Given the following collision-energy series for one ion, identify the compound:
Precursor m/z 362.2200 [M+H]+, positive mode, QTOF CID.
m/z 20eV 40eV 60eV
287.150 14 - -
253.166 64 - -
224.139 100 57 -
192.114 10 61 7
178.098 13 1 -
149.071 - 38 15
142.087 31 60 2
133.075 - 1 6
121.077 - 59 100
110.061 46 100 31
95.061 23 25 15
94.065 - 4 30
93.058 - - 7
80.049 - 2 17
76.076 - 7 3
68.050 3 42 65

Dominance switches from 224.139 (C11H18N3O2+) to 121.077 (C7H9N2+) across the collision energy range.
fragments	287.150 C15H19N4O2+; 253.166 C12H21N4O2+; 224.139 C11H18N3O2+; 192.114 C10H14N3O+; 178.098 C9H12N3O+; 149.071 C8H9N2O+; 142.087 C7H12NO2+; 121.077 C7H9N2+
formula	C18H27N5O3
smiles	COCCN1C(=O)CC(CNCc2c(C)noc2C)C1c1cnn(C)c1
